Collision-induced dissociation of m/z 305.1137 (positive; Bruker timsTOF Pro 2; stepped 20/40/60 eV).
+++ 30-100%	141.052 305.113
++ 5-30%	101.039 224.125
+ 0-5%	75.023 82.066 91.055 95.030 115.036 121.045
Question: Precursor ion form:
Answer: [M+H]+
Question: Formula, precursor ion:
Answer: C13H19F2N2O2S+
Question: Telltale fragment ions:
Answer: 91.055 = benzyl/tropylium
Question: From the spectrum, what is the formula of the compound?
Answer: C13H18F2N2O2S
Question: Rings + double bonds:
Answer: 5
Question: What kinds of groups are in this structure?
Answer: tertiary amine; sulfonamide; benzene ring; piperidine; aryl fluoride
Question: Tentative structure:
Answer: Cc1ccc(F)c(CN2CCC(S(N)(=O)=O)CC2)c1F
